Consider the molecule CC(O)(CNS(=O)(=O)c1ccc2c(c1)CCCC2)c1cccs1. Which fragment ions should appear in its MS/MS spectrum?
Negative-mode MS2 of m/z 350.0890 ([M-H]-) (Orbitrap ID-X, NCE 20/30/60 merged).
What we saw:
    63.962 12
    64.970 4
    82.995 25
    195.048 54
    210.059 16
    266.086 100
    350.090 26
